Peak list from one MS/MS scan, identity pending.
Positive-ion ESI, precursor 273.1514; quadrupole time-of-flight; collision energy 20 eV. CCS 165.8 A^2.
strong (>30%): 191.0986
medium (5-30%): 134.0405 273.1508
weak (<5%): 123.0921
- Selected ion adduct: [M+H]+
- Fragment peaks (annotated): 191.0986 C11H12FN2+, 134.0405 C8H5FN+
- m/z 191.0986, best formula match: C11H12FN2+
- Which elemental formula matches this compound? C15H17FN4
- Ring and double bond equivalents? 9
- Candidate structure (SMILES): Cc1cnn(CC(C)NCc2cc(C#N)ccc2F)c1
